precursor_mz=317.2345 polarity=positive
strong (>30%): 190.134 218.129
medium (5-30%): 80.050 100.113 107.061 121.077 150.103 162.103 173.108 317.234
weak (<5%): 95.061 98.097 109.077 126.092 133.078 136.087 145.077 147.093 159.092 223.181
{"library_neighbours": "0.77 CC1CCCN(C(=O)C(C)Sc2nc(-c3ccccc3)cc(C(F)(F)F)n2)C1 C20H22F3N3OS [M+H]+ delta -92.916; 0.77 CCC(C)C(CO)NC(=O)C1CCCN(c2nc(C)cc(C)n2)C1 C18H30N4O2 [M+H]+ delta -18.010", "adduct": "[M+H]+", "candidate_formulas": "C16H33N2O2P (-2.3 ppm), C18H28N4O (+2.9 ppm), C11H25FN10 (+7.8 ppm), C15H32N4OS (-7.8 ppm); 10 CHNOPSFCl formulas within 10 ppm", "formula": "C18H28N4O", "smiles": "Nc1cc(CN2CCCC(C(=O)N3CCCCCC3)C2)ccn1", "instrument": "Bruker timsTOF Pro 2", "collision_energy": "40 eV", "ccs": "180.3"}
